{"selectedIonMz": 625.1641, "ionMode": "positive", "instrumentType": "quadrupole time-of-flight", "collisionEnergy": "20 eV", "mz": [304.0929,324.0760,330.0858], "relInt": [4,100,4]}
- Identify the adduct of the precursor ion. [2M+Na]+
- What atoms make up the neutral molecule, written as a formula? C14H17ClFNO3
